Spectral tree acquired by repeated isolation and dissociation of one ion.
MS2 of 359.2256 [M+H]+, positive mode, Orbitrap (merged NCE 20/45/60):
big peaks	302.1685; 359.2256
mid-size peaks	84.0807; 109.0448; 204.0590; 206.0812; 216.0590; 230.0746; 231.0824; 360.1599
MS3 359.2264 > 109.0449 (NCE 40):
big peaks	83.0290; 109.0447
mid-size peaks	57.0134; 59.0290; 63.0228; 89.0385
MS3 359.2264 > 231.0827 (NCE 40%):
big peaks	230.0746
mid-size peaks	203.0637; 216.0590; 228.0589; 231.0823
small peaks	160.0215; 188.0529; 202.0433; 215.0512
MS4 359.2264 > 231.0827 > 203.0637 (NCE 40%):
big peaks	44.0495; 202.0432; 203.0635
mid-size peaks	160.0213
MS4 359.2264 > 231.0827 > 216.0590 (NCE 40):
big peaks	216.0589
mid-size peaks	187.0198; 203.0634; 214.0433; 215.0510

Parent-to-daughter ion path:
C20H31N4S+ -(C8H18N)-> C12H13N3S+ -(CH2N)-> C11H11N2S+
C20H31N4S+ -(C8H18N)-> C12H13N3S+ -(CH3)-> C11H10N3S+
Q: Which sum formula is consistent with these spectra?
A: C20H30N4S
Q: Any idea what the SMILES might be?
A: CCC(C)(C)C1CCc2sc3ncnc(N4CCN(C)CC4)c3c2C1
